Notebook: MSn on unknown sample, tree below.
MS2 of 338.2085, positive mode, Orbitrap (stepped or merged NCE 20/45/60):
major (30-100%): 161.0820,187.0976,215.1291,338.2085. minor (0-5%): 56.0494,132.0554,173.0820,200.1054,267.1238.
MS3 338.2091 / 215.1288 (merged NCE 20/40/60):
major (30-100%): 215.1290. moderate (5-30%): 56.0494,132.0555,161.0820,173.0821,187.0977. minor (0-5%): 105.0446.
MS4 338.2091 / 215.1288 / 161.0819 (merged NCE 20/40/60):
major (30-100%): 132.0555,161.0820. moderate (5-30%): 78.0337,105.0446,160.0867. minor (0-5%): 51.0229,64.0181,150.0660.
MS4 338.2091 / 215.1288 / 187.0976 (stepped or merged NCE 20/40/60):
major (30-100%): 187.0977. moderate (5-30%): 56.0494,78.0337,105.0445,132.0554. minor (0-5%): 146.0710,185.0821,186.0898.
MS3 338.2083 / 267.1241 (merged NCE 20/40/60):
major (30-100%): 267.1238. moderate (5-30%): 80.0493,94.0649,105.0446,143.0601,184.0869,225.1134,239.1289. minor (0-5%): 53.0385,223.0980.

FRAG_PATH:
C18H24N7+, minus C6H9N3 gives C12H15N4+, minus C4H6 gives C8H9N4+
C18H24N7+, minus C6H9N3 gives C12H15N4+, minus C2H4 gives C10H11N4+
1. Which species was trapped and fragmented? [M+H]+
2. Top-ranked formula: C18H23N7
3. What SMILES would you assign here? Cc1cnc(N(C)C2CCCN(c3ncnc4c3ccn4C)C2)nc1
